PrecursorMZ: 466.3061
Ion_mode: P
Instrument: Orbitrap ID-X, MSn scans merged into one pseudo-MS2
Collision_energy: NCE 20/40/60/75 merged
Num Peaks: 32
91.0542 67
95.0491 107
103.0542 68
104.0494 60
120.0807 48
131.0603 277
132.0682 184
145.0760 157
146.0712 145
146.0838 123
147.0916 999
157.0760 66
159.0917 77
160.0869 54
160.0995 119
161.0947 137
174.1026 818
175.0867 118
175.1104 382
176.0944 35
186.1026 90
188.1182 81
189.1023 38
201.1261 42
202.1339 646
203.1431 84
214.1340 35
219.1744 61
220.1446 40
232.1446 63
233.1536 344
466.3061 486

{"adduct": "[M+H]+", "candidate_formulas": "C28H39N3O3 (-0.7 ppm), C24H43F3NO2P (+1.0 ppm), C23H40ClN7O (+1.2 ppm), C22H45Cl2N5O (-2.8 ppm); 31 CHNOPSFCl formulas within 5 ppm", "formula": "C28H39N3O3", "groups": "ketone; phenol; alcohol; benzene ring; imidazole", "smiles": "Cc1cc2nc(NCCCO)n(CC(=O)c3cc(C(C)(C)C)c(O)c(C(C)(C)C)c3)c2cc1C"}
